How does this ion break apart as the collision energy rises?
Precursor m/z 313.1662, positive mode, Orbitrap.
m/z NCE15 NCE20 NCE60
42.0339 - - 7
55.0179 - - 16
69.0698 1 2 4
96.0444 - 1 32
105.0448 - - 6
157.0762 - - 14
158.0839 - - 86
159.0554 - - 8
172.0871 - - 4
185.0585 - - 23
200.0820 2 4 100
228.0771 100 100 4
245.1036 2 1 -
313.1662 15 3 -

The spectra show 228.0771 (C12H10N3O2+) as the strongest signal at low energy, with 200.0820 (C11H10N3O+) taking its place at high energy.
Adduct: [M+H]+
Fragments: 228.0771 C12H10N3O2+, 200.0820 C11H10N3O+, 96.0444 C5H6NO+, 55.0179 C3H3O+
Formula: C17H20N4O2
Smiles: Cc1nc(-c2cccnc2)[nH]c(=O)c1CC(=O)NC(C)C1CC1
